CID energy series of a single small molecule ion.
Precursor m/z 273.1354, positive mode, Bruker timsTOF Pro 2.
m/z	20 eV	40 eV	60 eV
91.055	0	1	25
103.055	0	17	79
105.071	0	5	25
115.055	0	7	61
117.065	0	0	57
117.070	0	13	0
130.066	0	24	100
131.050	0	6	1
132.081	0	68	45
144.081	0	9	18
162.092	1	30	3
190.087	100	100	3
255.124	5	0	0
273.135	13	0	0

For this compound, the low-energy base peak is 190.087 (C11H12NO2+) and the high-energy base peak is 130.066 (C9H8N+).
1. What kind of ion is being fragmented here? [M+H]+
2. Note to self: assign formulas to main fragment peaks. 190.087 C11H12NO2+; 162.092 C10H12NO+; 144.081 C10H10N+; 132.081 C9H10N+; 130.066 C9H8N+; 117.070 C9H9+; 115.055 C9H7+; 105.071 C8H9+
3. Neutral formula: C14H16N4O2
4. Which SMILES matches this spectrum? O=C(O)C1CN(Cc2ncnn2C)Cc2ccccc21
